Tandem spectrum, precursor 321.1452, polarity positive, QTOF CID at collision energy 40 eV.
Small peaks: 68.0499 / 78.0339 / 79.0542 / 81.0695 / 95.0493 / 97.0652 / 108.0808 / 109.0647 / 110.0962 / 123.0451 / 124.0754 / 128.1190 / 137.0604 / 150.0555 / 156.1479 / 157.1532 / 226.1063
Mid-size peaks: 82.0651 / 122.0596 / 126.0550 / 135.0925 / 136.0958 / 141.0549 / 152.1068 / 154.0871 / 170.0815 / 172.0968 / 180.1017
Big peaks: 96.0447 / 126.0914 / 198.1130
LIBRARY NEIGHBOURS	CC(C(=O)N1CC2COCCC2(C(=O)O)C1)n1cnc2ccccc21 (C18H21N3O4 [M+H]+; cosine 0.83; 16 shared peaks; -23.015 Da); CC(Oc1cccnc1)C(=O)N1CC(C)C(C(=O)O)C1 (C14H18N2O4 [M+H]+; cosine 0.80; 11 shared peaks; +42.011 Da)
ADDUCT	[M+H]+
CANDIDATE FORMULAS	C16H20N2O5 (+2.2 ppm), C11H21ClF4N4 (-3.6 ppm), C10H22F2N2O7 (-4.9 ppm), C8H23Cl2FN8 (-8.6 ppm); 45 CHNOPSFCl formulas within 10 ppm
FORMULA	C16H20N2O5
FRAGMENTS	198.1130 C10H16NO3+; 172.0968 C8H14NO3+; 135.0925 C8H11N2+; 126.0914 C7H12NO+; 96.0447 C5H6NO+
RDBE	8
SMILES	CC(Oc1cccnc1)C(=O)N1CC2COCCC2(C(=O)O)C1
